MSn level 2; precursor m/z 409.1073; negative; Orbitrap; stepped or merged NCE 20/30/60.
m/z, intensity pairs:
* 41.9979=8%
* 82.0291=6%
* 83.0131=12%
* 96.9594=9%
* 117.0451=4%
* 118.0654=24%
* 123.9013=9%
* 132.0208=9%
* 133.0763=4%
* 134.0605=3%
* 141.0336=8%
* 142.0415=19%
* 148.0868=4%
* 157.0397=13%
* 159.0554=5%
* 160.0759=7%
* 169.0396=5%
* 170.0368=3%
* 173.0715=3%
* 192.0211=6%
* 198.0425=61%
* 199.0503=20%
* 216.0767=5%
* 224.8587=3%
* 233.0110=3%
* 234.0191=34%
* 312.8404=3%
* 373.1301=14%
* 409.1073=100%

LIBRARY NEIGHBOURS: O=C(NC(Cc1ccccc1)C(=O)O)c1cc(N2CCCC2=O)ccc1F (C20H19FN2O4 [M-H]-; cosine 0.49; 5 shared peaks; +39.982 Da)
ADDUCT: [M-H]-
FORMULA: C21H19ClN4O3
GROUPS: amide; benzene ring; aryl chloride
SMILES: CC(=O)Nc1cccc(C(C)=NNC(=O)c2c(-c3ccccc3Cl)noc2C)c1
NAME: N-[3-(N-{[3-(2-chlorophenyl)-5-methyl-4-isoxazolyl]carbonyl}ethanehydrazonoyl)phenyl]acetamide
